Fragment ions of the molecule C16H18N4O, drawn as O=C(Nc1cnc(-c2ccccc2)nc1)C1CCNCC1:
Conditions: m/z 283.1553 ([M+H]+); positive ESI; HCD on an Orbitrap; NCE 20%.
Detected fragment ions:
283.1554:100[C16H19N4O+] 172.0869:34[C10H10N3+] 163.0867:2 112.0756:97[C6H10NO+] 84.0807:9[C5H10N+]
